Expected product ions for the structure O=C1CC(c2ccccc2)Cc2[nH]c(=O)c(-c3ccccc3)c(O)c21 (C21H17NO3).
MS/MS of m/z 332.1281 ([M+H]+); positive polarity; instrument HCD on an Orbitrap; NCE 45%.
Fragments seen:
dominant, > 30 %: 131.049 [C9H7O+], 172.076 [C11H10NO+], 214.086 [C13H12NO2+], 232.097, 276.138 [C19H18NO+], 332.128 [C21H18NO3+]. intermediate, 5–30 %: 144.081 [C10H10N+], 186.091 [C12H12NO+], 223.063 [C14H9NO2+], 226.087 [C14H12NO2+], 304.133 [C20H18NO2+]. minor, ≤ 5 %: 91.054 [C7H7+], 129.070 [C10H9+], 158.096 [C11H12N+], 228.065 [C13H10NO3+], 254.081 [C15H12NO3+], 314.118 [C21H16NO2+].
